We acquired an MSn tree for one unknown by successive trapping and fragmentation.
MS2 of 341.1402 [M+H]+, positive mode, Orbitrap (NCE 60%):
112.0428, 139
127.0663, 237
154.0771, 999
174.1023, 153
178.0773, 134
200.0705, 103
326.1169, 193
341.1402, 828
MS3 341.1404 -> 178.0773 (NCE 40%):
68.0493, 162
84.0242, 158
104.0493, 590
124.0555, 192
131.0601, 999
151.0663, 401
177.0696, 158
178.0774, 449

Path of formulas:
C18H18FN4O2+ -(C9H9NO2)-> C9H9FN3+
formula	C18H17FN4O2
smiles	CCc1ncnc(N2CC3C(=O)N(c4ccccc4)C(=O)C3C2)c1F
name	5-(6-ethyl-5-fluoropyrimidin-4-yl)-2-phenyl-octahydropyrrolo[3,4-c]pyrrole-1,3-dione
